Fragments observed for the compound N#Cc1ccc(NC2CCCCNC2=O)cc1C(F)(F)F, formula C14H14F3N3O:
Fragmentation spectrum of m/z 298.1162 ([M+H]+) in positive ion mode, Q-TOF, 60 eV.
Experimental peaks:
84.082  19; 155.061  41; 170.022  100; 197.034  36;
198.030  10; 199.049  12; 205.058  11; 223.048  9
